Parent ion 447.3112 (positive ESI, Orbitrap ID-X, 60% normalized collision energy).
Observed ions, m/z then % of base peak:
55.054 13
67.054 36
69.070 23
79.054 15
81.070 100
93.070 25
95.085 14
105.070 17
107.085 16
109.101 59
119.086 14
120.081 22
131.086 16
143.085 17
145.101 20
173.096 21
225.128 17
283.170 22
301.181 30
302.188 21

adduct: [M+H-H2O]+
formula: C27H44O6
class: Lipids and lipid-like molecules > Steroids and steroid derivatives > Bile acids, alcohols and derivatives
groups: ketone; alcohol; steroid-type tetracycle
smiles: CC12CC(O)C(O)CC1C(=O)C=C1C2CCC2(C)C(C(C)C(O)CCC(C)(C)O)CCC12O
